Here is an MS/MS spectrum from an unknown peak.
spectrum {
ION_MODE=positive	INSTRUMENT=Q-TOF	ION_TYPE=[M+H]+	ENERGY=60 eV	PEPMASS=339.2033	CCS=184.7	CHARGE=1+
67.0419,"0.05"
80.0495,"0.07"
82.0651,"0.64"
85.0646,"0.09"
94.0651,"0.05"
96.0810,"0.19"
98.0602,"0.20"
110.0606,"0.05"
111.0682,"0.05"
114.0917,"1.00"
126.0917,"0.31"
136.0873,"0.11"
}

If [M+H]+ is correct, the neutral compound is 339.2033 - 1.0073 = 338.1960 Da.
formula_candidates=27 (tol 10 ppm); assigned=C16H26N4O4; error=+1.8 ppm; rdbe=6
Fragments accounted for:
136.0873 C7H10N3+, loss of C9H17NO4
126.0917 C7H12NO+, loss of C9H15N3O3
114.0917 C6H12NO+, loss of C10H15N3O3
98.0602 C5H8NO+, loss of C11H19N3O3
96.0810 C6H10N+, loss of C10H17N3O4
85.0646 C5H9O+, loss of C11H18N4O3
82.0651 C5H8N+, loss of C11H19N3O4
80.0495 C5H6N+, loss of C11H21N3O4
67.0419 C4H5N+, loss of C12H22N3O4
Which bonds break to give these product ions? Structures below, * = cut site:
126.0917 *CN1CCCC1(*)COC
114.0917 *N1CCCC1(*)COC
85.0646 *C1CCOCC1
Spectrum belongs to 2-(methoxymethyl)-N-methyl-1-{[5-(oxan-4-yl)-1,2,4-oxadiazol-3-yl]methyl}pyrrolidine-2-carboxamide (C16H26N4O4); structure given as CNC(=O)C1(COC)CCCN1Cc1noc(C2CCOCC2)n1.
